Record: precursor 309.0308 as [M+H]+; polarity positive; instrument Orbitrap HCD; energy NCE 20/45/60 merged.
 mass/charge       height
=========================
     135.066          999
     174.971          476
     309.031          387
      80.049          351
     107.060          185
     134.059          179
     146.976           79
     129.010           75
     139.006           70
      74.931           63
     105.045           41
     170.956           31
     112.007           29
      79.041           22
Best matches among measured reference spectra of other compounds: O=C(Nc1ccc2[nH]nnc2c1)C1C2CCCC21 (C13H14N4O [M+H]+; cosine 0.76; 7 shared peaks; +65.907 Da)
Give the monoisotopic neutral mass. 308.0232
Suggest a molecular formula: C13H10Cl2N4O
The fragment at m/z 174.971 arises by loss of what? C6H6N4
RDBE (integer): 10
Can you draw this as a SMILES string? n1[nH]nc2ccc(NCc3cc(Cl)cc(Cl)c3O)cc12
